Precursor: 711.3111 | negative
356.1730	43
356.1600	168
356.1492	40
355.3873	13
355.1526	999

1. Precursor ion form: [2M-H]-
2. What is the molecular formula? C17H20N6O3
3. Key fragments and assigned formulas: 355.1526 C17H19N6O3-
4. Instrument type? Bruker timsTOF Pro 2
5. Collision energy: 40 eV
6. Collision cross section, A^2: 258.5
